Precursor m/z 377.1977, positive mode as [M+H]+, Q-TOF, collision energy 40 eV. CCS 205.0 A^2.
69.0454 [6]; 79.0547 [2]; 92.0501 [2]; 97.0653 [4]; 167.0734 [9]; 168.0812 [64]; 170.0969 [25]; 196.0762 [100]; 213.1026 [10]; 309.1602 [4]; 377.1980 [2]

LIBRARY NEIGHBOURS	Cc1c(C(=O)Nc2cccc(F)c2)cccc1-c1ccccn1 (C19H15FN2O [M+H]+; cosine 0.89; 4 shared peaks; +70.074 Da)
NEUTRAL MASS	376.1899
FORMULA	C22H24N4O2
FRAGMENTS	213.1026 C13H13N2O+; 196.0762 C13H10NO+; 170.0969 C12H12N+; 168.0812 C12H10N+; 167.0734 C12H9N+
SMILES	O=C(NC1CC(Cn2ccnc2)CC1O)c1cccc(Nc2ccccc2)c1
